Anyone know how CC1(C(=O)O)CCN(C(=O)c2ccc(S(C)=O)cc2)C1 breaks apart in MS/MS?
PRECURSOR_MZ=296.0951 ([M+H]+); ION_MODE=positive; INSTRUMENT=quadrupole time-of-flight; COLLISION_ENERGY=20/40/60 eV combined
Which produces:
(167.017 100)[C8H7O2S+] (151.993 57)[C7H4O2S+] (296.096 53)[C14H18NO4S+] (121.029 43)[C7H5O2+] (281.073 25)[C13H15NO4S+] (123.999 24)[C6H4OS+] (104.026 19)[C7H4O+] (250.090 19)[C13H16NO2S+]
Collision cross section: 171.0
